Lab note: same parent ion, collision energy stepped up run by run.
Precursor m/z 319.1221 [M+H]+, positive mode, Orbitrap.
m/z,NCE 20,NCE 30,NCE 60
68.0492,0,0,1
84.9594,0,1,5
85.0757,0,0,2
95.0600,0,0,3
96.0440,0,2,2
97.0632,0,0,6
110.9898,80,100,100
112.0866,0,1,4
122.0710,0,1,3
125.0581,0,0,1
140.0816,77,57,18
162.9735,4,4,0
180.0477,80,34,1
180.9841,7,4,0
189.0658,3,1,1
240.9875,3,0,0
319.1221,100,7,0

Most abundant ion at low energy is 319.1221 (C15H19N4O2S+); at high energy it is 110.9898 (C5H3OS+).
FRAGMENTS: 180.0477 C9H10NOS+, 140.0816 C6H10N3O+, 110.9898 C5H3OS+
FORMULA: C15H18N4O2S
SMILES: CN(C)c1cncc(OC2CCN(C(=O)c3cccs3)C2)n1
